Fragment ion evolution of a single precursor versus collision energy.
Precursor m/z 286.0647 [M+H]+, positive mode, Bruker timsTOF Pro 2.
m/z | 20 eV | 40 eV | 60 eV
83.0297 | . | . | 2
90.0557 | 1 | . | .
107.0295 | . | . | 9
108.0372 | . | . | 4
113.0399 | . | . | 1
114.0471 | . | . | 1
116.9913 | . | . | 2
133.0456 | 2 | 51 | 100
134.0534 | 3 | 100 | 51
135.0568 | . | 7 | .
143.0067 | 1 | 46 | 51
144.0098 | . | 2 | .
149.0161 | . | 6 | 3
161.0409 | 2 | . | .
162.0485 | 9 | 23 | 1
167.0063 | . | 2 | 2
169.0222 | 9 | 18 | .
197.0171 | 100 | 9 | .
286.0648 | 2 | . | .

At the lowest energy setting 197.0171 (C10H7ClFO+) is the base peak; at the highest, 133.0456 (C9H6F+) is.
Q: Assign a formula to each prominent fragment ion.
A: 197.0171 C10H7ClFO+; 169.0222 C9H7ClF+; 143.0067 C7H5ClF+; 134.0534 C9H7F+; 133.0456 C9H6F+
Q: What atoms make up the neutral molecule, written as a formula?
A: C13H13ClFNO3
Q: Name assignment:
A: 2-{1-[2-(2-chloro-6-fluorophenyl)cyclopropyl]-N-methylformamido}acetic acid
Q: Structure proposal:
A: CN(CC(=O)O)C(=O)C1CC1c1c(F)cccc1Cl
